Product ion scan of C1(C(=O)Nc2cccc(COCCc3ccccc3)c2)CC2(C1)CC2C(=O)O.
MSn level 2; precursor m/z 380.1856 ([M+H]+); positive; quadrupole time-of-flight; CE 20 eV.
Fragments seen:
- 105.070	46
- 106.066	68
- 109.066	72
- 146.061	48
- 170.061	44
- 184.113	56
- 198.092	68
- 210.129	281
- 212.108	360
- 222.093	70
- 228.103	39
- 230.118	167
- 236.108	56
- 240.103	363
- 248.108	45
- 258.113	1000
- 316.171	190
- 334.181	187
- 344.165	113
- 362.177	352
CCS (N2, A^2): 191.8
